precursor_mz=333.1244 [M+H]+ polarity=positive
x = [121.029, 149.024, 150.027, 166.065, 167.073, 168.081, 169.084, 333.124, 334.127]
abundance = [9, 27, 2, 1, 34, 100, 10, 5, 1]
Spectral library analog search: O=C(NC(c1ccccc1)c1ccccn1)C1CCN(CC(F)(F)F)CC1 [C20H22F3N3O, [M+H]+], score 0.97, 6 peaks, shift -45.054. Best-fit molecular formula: C20H16N2O3. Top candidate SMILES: O=C(NC(c1ccccc1)c1ccccn1)c1ccc2c(c1)OCO2. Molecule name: N-[phenyl(pyridin-2-yl)methyl]-1,3-dioxaindane-5-carboxamide. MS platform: Bruker timsTOF Pro 2. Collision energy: 20/40/60 eV combined. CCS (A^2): 181.6.
